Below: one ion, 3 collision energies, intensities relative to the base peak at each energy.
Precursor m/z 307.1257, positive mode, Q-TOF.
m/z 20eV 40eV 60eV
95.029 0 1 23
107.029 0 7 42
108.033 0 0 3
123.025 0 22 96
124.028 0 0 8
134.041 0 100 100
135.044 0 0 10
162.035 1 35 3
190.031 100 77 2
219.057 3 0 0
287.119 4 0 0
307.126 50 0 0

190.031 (C10H5FNO2+) is most intense at low collision energy but is overtaken by 134.041 (C8H5FN+) at high collision energy.
Selected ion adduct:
[M+H]+
Annotate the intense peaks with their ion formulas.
190.031 C10H5FNO2+; 162.035 C9H5FNO+; 134.041 C8H5FN+; 95.029 C6H4F+
Candidate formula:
C16H16F2N2O2
What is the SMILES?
CC1CCN(C(=O)c2ncoc2-c2ccccc2F)CC1F
